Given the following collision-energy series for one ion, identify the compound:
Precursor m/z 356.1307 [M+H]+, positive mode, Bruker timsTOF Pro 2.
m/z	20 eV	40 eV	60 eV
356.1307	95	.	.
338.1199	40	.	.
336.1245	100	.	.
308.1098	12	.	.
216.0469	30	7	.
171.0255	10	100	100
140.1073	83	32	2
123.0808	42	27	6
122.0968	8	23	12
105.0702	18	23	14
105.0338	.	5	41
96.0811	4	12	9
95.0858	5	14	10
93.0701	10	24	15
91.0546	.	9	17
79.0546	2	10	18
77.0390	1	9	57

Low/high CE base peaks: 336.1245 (C17H19FNO5+) / 171.0255 (C8H5F2O2+).
Exercise: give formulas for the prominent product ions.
338.1199 C17H18F2NO4+, 336.1245 C17H19FNO5+, 308.1098 C16H16F2NO3+, 216.0469 C9H8F2NO3+, 171.0255 C8H5F2O2+, 140.1073 C8H14NO+, 123.0808 C8H11O+, 122.0968 C8H12N+
Which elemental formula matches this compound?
C17H19F2NO5
Candidate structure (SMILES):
O=C(Cc1ccc2c(c1)OC(F)(F)O2)NC1CC(O)C12CCOCC2
